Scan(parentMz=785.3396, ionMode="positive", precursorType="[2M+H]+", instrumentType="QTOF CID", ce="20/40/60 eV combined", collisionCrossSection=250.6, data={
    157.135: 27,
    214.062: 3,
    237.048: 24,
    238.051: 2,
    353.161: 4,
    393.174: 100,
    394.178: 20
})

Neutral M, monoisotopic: 392.1660. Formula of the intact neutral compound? C19H22F2N4O3. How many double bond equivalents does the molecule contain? 10. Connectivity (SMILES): NC(=O)CCC1CCCN(C(=O)c2c[nH]nc2-c2cccc(OC(F)F)c2)C1.
